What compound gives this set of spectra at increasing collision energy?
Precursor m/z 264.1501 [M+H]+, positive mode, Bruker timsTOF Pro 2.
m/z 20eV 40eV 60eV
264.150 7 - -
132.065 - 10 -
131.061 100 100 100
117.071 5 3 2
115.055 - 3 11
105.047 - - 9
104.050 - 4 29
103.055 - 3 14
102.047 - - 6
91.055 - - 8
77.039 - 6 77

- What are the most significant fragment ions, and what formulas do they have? 131.061 C8H7N2+; 115.055 C9H7+; 103.055 C8H7+; 77.039 C6H5+
- Assigned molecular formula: C17H17N3
- Connectivity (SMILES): c1ccc2c(c1)CC2CNCc1cccc2cn[nH]c12
